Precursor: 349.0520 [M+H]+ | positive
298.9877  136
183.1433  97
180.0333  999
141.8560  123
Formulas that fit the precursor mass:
C14H15Cl2FN2O3 (+1.0 ppm), C14H17ClO6S (+3.7 ppm), C14H18Cl2N2O2S (-5.4 ppm); 135 CHNOPSFCl formulas within 10 ppm
Based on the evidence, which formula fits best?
C14H15Cl2FN2O3
Translate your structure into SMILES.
COCC1(C(N)=O)CCCN1C(=O)c1cc(F)c(Cl)cc1Cl
Which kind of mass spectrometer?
Bruker timsTOF Pro 2
CE:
60 eV
CCS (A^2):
257.8
